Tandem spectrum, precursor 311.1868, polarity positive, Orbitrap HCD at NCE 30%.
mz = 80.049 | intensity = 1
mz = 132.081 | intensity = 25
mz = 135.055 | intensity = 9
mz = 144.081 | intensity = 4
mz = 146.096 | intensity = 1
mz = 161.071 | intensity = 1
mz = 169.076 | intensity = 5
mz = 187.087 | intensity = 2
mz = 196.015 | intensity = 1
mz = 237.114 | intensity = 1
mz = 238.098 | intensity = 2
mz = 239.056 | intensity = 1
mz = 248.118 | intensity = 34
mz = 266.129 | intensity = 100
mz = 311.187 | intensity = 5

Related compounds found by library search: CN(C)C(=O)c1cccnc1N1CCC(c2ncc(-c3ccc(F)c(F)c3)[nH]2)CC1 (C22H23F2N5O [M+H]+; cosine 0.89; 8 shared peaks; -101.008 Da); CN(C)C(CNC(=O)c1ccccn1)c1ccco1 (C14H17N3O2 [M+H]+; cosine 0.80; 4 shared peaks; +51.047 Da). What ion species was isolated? [M+H]+. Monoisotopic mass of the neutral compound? 310.1794. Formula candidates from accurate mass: C18H22N4O (+0.5 ppm), C8H20F2N10O (+1.8 ppm), C10H26N6O3S (+2.6 ppm), C13H22F4N4 (+4.7 ppm), C16H27N2O2P (-4.8 ppm); 11 CHNOPSFCl formulas within 5 ppm. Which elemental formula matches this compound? C18H22N4O. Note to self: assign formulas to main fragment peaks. 266.129 C16H16N3O+, 248.118 C16H14N3+, 169.076 C11H9N2+, 135.055 C7H7N2O+, 132.081 C9H10N+. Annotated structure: CN(C)C(=O)c1cccnc1N1CCC(c2ccccn2)CC1.
